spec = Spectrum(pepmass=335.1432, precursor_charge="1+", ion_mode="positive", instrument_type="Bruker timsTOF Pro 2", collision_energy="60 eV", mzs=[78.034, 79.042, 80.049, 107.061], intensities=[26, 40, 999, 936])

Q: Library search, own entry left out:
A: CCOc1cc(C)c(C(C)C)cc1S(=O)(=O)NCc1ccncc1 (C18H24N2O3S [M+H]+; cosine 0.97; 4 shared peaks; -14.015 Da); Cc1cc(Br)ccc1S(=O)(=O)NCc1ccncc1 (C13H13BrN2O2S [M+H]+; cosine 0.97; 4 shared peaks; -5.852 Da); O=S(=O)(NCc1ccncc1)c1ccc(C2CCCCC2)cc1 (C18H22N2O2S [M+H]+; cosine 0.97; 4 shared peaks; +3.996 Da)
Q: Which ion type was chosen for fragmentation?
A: [M+H]+
Q: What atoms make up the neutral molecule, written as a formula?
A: C17H22N2O3S
Q: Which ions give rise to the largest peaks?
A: 107.061 C6H7N2+; 80.049 C5H6N+; 79.042 C5H5N+
Q: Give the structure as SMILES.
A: c1(CNS(=O)(=O)c2cc(C(C)C)c(OC)cc2C)ccncc1
